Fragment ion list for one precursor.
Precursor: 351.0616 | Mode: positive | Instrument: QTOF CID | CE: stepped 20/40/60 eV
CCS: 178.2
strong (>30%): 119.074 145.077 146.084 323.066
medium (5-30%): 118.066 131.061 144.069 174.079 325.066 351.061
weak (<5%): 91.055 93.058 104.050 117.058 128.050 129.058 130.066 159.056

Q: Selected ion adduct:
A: [M+H-CH3OH]+
Q: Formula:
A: C17H16F2N2O4S
Q: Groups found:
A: lactam, methoxy, aniline nitrogen, sulfonamide, benzene ring, aryl fluoride
Q: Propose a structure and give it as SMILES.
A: COCN1C(=O)CCc2cc(NS(=O)(=O)c3ccc(F)cc3F)ccc21
